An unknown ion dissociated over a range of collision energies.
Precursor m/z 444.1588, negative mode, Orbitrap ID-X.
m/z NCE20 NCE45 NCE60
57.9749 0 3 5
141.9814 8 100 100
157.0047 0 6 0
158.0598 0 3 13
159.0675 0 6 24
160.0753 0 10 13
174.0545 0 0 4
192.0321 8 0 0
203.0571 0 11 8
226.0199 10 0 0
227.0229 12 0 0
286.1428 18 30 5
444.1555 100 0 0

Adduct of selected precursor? [M-H]-
Annotate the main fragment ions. 203.0571 C11H9NO3-, 160.0753 C10H10NO-, 158.0598 C10H8NO-, 141.9814 C6H3ClO2-
Proposed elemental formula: C24H28ClNO5
Can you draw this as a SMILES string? COc1cc(C2C(C(=O)OC3CCCCC3)=C(C)NC3=C2C(=O)CCC3)cc(Cl)c1O
